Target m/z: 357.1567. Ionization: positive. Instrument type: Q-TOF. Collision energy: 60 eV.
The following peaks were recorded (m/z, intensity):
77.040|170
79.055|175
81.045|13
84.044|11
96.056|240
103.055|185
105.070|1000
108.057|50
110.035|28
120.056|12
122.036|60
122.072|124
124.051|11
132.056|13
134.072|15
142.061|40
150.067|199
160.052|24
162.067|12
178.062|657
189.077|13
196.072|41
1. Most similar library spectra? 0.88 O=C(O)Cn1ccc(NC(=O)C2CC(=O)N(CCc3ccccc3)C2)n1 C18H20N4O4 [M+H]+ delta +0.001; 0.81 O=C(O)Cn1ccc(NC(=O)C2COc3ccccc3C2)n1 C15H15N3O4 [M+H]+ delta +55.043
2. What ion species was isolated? [M+H]+
3. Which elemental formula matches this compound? C18H20N4O4
4. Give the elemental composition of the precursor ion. C18H21N4O4+
5. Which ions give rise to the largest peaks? 178.062 C8H8N3O2+, 150.067 C7H8N3O+, 122.072 C6H8N3+, 105.070 C8H9+, 103.055 C8H7+, 96.056 C4H6N3+, 79.055 C6H7+, 77.040 C6H5+
6. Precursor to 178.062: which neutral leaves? C10H13NO2
7. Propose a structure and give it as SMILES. CC(c1ccccc1)N1CC(C(=O)Nc2ccn(CC(=O)O)n2)CC1=O
